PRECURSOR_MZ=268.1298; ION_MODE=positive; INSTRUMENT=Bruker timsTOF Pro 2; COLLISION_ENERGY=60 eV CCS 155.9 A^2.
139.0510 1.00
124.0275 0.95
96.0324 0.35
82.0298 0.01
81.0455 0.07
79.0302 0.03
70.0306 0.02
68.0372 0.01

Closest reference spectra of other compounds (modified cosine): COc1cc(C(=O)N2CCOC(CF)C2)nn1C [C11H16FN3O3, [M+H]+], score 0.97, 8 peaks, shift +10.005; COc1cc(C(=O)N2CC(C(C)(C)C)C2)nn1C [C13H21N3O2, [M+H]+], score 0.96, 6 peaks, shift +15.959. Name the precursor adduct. [M+H]+. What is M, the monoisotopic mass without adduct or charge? 267.1219. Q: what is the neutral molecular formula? C12H17N3O4. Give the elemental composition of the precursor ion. C12H18N3O4+. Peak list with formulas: 139.0510 C6H7N2O2+; 124.0275 C5H4N2O2+; 96.0324 C4H4N2O+. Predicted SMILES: COc1cc(C(=O)N2CCCC(C(=O)O)C2)nn1C.
